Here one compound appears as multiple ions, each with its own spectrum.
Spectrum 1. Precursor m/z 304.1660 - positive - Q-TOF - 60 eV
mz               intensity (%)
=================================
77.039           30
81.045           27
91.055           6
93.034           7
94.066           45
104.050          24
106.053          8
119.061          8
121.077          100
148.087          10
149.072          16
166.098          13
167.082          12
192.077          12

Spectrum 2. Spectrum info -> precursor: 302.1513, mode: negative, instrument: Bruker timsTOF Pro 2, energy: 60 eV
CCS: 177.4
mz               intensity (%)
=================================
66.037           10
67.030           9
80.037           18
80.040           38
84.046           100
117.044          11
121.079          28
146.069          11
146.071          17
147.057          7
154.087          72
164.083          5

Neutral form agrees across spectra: 303.1587 from 304.1660 as [M+H]+, 303.1586 from 302.1513 as [M-H]-.
{"formula": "C16H21N3O3", "fragments": "from the [M+H]+ precursor, 121.077 C7H9N2+, 104.050 C7H6N+, 94.066 C6H8N+, 81.045 C4H5N2+, 77.039 C6H5+", "smiles": "O=C(NC1C2CCC(C2)C1C(=O)O)C1CCn2cncc2C1", "name": "rac-(1R,2S,3R,4S)-3-{5H,6H,7H,8H-imidazo[1,5-a]pyridine-7-amido}bicyclo[2.2.1]heptane-2-carboxylic acid"}
